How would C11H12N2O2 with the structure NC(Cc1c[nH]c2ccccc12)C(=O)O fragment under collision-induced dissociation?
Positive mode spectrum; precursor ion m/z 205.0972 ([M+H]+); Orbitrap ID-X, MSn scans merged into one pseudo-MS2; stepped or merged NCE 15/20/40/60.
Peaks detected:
65.0386 = 0.16
89.0386 = 0.03
90.0464 = 0.02
91.0543 = 0.49
115.0543 = 0.25 C9H7+
116.0621 = 0.04
117.0574 = 0.13 C8H7N+
117.0699 = 0.05
118.0652 = 0.81 C8H8N+
130.0652 = 0.05 C9H8N+
132.0808 = 0.07 C9H10N+
142.0653 = 0.07 C10H8N+
143.0731 = 0.20 C10H9N+
144.0809 = 0.16 C10H10N+
146.0602 = 0.87
159.0919 = 0.06 C10H11N2+
170.0604 = 0.05 C11H8NO+
188.0709 = 1.00 C11H10NO2+
205.0977 = 0.04 C11H13N2O2+
